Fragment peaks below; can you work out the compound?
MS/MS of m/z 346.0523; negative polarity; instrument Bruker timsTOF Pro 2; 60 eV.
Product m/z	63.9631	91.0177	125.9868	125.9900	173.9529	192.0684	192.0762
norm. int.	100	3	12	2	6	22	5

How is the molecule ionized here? [M-H]-
Top-ranked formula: C14H18ClNO5S
Output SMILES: CC1CCN(S(=O)(=O)c2cc(Cl)cc(C(=O)O)c2)CC(C)O1
